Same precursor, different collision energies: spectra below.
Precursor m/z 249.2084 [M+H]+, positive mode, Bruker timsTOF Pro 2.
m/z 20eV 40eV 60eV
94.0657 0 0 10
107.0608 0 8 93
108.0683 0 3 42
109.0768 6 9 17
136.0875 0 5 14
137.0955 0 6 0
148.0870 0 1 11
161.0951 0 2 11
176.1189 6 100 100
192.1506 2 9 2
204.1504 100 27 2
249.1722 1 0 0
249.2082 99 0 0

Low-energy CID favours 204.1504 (C12H18N3+), whereas high-energy CID favours 176.1189 (C10H14N3+).
Question: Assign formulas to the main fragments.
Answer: 204.1504 C12H18N3+; 176.1189 C10H14N3+; 161.0951 C9H11N3+; 148.0870 C8H10N3+; 136.0875 C7H10N3+; 109.0768 C6H9N2+; 108.0683 C6H8N2+; 107.0608 C6H7N2+
Question: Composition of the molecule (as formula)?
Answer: C14H24N4
Question: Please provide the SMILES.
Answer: Cc1cc(N2CCCC2CCN(C)C)nc(C)n1
